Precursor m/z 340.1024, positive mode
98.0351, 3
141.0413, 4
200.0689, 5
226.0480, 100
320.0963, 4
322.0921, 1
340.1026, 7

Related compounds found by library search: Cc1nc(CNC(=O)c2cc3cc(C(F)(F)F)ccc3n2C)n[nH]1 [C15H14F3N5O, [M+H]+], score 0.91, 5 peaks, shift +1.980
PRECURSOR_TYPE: [M+H]+
Computed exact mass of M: 339.0943
Top-ranked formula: C14H12F3N5O2
Assign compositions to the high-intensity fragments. 320.0963 C14H12F2N5O2+; 226.0480 C11H7F3NO+; 200.0689 C10H9F3N+; 141.0413 C4H5N4O2+; 98.0351 C3H4N3O+
Rings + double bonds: 10
What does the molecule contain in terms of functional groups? amide; benzene ring; indole; trifluoromethyl
Structure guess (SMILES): Cn1c(C(=O)NCc2n[nH]c(=O)[nH]2)cc2cc(C(F)(F)F)ccc21
Instrument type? Bruker timsTOF Pro 2
CE: 20 eV
Collision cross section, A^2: 182.9
